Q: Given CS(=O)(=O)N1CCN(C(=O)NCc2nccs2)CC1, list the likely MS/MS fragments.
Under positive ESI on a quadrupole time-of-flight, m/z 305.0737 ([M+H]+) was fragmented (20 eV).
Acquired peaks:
98.0066	142	C4H4NS+
141.0122	777	C5H5N2OS+
165.0698	999	C5H13N2O2S+
191.0492	32	C6H11N2O3S+
305.0742	157	C10H17N4O3S2+
